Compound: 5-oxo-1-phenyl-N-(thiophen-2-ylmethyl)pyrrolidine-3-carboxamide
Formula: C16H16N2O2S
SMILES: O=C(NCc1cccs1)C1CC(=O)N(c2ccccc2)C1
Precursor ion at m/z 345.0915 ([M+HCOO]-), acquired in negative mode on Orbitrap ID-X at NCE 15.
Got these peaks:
44.998 <24>; 194.027 <100>; 299.085 <25>
